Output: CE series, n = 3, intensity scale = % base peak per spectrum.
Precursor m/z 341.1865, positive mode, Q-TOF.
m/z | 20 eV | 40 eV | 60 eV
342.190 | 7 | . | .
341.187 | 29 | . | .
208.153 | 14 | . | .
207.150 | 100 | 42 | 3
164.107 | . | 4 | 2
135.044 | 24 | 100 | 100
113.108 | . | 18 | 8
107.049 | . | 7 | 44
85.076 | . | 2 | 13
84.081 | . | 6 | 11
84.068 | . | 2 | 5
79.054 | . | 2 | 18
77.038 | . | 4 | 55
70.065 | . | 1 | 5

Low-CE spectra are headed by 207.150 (C12H19N2O+); high-CE spectra are headed by 135.044 (C8H7O2+).
- What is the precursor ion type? [M+H]+
- Fragment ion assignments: 207.150 C12H19N2O+; 135.044 C8H7O2+; 113.108 C6H13N2+; 107.049 C7H7O+; 85.076 C4H9N2+; 84.081 C5H10N+; 79.054 C6H7+; 77.038 C6H5+
- Identify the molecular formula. C20H24N2O3
- Translate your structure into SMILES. Cc1ccc(C(=O)N2CCN(CCOc3ccccc3)CC2)c(O)c1
